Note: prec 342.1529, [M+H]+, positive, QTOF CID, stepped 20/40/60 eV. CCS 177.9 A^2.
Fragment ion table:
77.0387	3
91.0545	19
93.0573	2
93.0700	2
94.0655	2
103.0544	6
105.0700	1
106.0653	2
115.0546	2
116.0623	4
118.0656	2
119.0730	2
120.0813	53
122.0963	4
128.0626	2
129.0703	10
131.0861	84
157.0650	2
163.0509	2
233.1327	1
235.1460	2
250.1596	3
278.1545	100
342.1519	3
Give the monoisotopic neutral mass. 341.1449
Q: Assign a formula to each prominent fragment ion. 278.1545 C19H20NO+, 131.0861 C10H11+, 120.0813 C8H10N+
Diagnostic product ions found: 91.0545 = benzyl/tropylium; 77.0387 = phenyl
Q: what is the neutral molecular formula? C20H23NO2S
double_bond_equivalents: 10
What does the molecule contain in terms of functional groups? amide, benzene ring
Output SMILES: Cc1c(CS(C)=O)cccc1NC(=O)C1CCCc2ccccc21
